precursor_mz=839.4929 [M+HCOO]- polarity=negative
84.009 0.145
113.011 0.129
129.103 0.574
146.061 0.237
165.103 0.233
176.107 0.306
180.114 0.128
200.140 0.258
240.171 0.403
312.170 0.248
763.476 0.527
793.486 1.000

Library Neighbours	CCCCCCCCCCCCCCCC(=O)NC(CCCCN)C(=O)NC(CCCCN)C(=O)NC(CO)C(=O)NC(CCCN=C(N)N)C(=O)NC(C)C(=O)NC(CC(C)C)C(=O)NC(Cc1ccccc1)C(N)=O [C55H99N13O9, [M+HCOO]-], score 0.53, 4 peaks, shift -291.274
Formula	C43H66N6O8
Fragments	793.486 C43H65N6O8-, 763.476 C42H63N6O7-, 240.171 C12H22N3O2-, 176.107 C11H14NO-, 129.103 C6H13N2O-
Smiles	CCN(CC)CCCCC(NC(=O)C(CC(C)C)NC(=O)C(C)NC(=O)C(Cc1ccccc1)NC(=O)c1ccc(C(C)(C)C)cc1)C(=O)NC(CO)C(=O)OC
Instrument	Orbitrap ID-X
Collision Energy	NCE 15/20/60 merged
